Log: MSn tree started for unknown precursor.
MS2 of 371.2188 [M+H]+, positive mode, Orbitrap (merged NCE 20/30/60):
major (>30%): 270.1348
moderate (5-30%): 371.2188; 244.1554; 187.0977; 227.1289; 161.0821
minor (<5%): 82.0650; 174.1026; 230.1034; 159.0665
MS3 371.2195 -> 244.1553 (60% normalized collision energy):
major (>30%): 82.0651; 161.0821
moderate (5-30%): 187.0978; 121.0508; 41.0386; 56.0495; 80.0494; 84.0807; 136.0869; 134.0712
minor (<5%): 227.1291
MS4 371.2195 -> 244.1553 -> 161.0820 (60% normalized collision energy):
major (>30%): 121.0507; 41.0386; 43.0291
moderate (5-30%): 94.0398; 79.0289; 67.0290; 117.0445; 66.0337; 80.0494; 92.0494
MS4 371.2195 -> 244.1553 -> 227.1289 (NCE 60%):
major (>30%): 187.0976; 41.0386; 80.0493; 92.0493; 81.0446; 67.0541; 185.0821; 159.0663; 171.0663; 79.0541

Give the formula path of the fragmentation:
C19H27N6O2+ -(C6H9NO2)-> C13H18N5+ -(C5H9N)-> C8H9N4+
C19H27N6O2+ -(C6H9NO2)-> C13H18N5+ -(H3N)-> C13H15N4+
- Composition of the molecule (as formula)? C19H26N6O2
- Best-matching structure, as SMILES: O=C(NC1CCOCC1)N1CCC(c2nnc3ccc(C4CC4)nn23)CC1
